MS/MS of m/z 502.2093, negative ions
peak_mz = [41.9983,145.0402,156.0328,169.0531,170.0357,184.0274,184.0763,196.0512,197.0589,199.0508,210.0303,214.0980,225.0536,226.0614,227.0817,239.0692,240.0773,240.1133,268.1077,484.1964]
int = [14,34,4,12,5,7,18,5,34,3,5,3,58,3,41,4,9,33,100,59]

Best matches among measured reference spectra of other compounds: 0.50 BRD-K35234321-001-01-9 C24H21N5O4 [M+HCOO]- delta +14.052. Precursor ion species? [M-H]-. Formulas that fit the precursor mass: C27H29N5O5 (-0.6 ppm), C18H31FN9O5P (-0.8 ppm), C14H31ClF5N9O3 (+1.4 ppm), C21H34ClN5O7 (+3.8 ppm), C23H37NO9S (-4.6 ppm); 121 CHNOPSFCl formulas within 5 ppm. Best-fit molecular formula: C27H29N5O5. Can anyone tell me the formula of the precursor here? C27H28N5O5-. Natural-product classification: Alkaloids / Anthranilic acid alkaloids. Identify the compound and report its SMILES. CC(C)C1(O)NC(=O)C(CC2(O)c3ccccc3N3C(=O)C(C)(C)NC32)n2c1nc1ccccc1c2=O. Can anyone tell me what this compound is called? Scequinadoline I. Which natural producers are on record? Pseudallescheria boydii. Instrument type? Orbitrap ID-X, MSn scans merged into one pseudo-MS2. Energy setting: merged NCE 15/20/40/60.
